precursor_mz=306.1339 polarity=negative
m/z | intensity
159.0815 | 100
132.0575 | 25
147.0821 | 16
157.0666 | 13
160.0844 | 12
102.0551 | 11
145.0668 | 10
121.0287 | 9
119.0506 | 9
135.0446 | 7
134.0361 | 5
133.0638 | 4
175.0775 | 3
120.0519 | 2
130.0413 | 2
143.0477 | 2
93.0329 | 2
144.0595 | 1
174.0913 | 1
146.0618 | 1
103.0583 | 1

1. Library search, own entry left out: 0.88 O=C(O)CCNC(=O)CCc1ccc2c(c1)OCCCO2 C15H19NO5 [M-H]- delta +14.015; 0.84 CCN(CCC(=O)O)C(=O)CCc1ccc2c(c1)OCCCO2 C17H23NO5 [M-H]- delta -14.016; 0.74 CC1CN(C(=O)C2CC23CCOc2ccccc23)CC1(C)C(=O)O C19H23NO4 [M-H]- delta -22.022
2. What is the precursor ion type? [M-H]-
3. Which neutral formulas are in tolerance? C9H18FN7O4 (+2.4 ppm), C16H21NO5 (-2.6 ppm), C9H19ClFN9 (-7.9 ppm); 26 CHNOPSFCl formulas within 10 ppm
4. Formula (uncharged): C16H21NO5
5. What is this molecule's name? 3-[3-(3,4-dihydro-2H-1,5-benzodioxepin-7-yl)-N-methylpropanamido]propanoic acid
6. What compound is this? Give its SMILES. C(CC(=O)O)N(C)C(=O)CCc1ccc2c(c1)OCCCO2
7. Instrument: Bruker timsTOF Pro 2
8. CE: 60 eV
9. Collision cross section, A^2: 178.9
